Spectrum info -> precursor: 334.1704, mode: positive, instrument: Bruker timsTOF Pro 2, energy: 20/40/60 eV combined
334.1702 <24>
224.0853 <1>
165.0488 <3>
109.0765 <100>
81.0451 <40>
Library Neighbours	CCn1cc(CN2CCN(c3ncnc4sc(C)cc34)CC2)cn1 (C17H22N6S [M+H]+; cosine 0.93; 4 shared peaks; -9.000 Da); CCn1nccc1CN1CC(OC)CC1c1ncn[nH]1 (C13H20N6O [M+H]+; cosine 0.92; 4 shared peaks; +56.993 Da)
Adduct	[M+H]+
Formula	C16H23N5OS
Fragments	165.0488 C8H9N2S+, 109.0765 C6H9N2+, 81.0451 C4H5N2+
Smiles	CCn1cc(CN2CCC(NC(C)=O)(c3nc(C)cs3)C2)cn1
Name	N-{1-[(1-ethyl-1H-pyrazol-4-yl)methyl]-3-(4-methyl-1,3-thiazol-2-yl)pyrrolidin-3-yl}acetamide
